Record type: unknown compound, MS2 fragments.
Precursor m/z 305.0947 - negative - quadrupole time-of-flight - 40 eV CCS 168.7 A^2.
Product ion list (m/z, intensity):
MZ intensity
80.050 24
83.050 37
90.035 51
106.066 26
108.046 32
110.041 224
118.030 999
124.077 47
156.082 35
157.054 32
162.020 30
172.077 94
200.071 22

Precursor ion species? [M-H]-
Molecular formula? C15H15FN2O4
Please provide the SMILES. o1nc(C)c(C(C)C(=O)Nc2cc(C(=O)O)ccc2F)c1C
